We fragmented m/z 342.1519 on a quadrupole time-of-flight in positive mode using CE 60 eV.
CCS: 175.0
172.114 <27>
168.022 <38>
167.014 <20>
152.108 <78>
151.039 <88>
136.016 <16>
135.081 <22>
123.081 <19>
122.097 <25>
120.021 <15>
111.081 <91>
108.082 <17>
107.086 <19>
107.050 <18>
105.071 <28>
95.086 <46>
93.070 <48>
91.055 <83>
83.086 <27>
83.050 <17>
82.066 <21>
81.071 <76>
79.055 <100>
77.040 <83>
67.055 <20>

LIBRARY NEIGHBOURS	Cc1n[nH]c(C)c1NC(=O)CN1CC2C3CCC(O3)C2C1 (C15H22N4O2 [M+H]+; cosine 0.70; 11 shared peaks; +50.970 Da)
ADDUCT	[M+H]+
FORMULA	C17H21F2NO4
SMILES	COc1cccc(C(=O)N2CCC3(CCCOC3)C2)c1OC(F)F
